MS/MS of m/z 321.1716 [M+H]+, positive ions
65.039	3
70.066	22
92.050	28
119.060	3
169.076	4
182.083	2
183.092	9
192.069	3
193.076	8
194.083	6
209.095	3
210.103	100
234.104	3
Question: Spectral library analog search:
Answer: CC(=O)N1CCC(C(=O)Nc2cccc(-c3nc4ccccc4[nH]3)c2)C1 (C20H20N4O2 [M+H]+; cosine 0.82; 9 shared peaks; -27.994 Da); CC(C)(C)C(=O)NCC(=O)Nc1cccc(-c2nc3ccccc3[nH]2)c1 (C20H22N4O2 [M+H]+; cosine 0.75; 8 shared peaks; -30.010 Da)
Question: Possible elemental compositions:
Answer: C19H20N4O (+1.9 ppm), C15H25FO6 (+2.5 ppm), C19H28S2 (+3.4 ppm), C8H22F2N6O5 (+7.3 ppm), C15H26ClFN2O2 (-7.4 ppm); 30 CHNOPSFCl formulas within 10 ppm
Question: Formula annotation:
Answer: C19H20N4O
Question: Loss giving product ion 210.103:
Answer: C6H9NO
Question: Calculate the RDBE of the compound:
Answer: 12
Question: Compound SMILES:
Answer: O=C(CC1CCCN1)Nc1ccccc1-c1nc2ccccc2[nH]1
Question: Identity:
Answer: N-[2-(1H-1,3-benzodiazol-2-yl)phenyl]-2-(pyrrolidin-2-yl)acetamide
Question: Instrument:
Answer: Bruker timsTOF Pro 2
Question: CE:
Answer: 60 eV
Question: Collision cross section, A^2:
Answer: 182.6
